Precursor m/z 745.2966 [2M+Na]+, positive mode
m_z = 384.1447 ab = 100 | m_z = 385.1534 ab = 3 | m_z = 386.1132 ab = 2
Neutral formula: C20H19N5O2. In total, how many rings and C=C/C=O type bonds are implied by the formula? 14. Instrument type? Bruker timsTOF Pro 2. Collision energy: 20 eV. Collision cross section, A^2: 261.9.
